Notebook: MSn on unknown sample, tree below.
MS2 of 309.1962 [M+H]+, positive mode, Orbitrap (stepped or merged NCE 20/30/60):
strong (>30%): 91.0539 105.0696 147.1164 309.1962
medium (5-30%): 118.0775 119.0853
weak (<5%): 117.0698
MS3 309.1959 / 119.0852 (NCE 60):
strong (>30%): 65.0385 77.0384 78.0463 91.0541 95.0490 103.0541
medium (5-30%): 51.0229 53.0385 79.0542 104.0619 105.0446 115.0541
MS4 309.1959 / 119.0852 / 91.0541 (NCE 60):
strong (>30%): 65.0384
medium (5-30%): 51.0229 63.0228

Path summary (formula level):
C20H25N2O+, minus C11H14N2O gives C9H11+, minus C2H4 gives C7H7+
Question: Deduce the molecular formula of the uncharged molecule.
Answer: C20H24N2O
Question: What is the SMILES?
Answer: CCC(C)c1ccc(Cn2c(C(C)O)nc3ccccc32)cc1
